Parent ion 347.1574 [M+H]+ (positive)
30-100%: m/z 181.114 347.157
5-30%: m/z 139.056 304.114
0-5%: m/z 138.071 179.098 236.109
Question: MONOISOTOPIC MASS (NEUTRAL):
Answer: 346.1493
Question: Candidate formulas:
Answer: C19H20F2N2O2 (+2.4 ppm), C24H23Cl (+3.7 ppm), C14H21ClF2N6 (+4.9 ppm), C15H26ClF3O3 (-6.2 ppm); 65 CHNOPSFCl formulas within 10 ppm
Question: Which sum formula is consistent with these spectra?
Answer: C19H20F2N2O2
Question: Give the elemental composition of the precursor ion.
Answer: C19H21F2N2O2+
Question: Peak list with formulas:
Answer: 304.114 C17H16F2NO2+, 236.109 C13H15FNO2+, 179.098 C10H12FN2+, 139.056 C8H8FO+
Question: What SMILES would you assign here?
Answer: c1ccc(F)c(N2CCN(C(=O)Cc3ccc(OC)c(F)c3)CC2)c1
Question: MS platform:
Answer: Bruker timsTOF Pro 2
Question: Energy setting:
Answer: 20 eV
Question: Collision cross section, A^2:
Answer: 175.0
